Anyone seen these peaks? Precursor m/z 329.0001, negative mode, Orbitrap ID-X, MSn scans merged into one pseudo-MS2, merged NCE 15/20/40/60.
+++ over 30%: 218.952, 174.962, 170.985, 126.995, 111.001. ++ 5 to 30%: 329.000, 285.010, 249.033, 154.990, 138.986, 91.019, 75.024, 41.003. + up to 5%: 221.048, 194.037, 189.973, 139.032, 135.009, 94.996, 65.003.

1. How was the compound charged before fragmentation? [M-H]-
2. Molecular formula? C12H11ClN2O5S
3. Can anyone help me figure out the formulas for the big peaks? 285.010 C11H10ClN2O3S-; 218.952 C7H4ClO4S-; 174.962 C6H4ClO2S-; 138.986 C6H3O2S-; 126.995 C6H4ClO-; 111.001 C6H4Cl-; 91.019 C6H3O-; 75.024 C6H3-
4. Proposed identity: 2-chloro-4-[(5-ethyl-1,2-oxazol-4-yl)sulfamoyl]benzoic acid
5. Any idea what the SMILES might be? c1(Cl)cc(S(=O)(=O)Nc2cnoc2CC)ccc1C(=O)O
